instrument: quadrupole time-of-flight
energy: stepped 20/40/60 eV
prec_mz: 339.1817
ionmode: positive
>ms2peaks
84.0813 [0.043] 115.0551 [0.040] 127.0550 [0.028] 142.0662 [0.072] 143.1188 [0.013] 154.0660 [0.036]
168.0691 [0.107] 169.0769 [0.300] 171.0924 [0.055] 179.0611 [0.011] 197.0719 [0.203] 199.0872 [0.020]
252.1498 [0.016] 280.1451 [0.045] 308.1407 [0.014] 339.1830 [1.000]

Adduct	[M+H]+
Formula	C19H22N4O2
Smiles	c1cc(C(=O)N2CCCCC2C(=O)NC)c(N)c(-c2ccccc2)n1
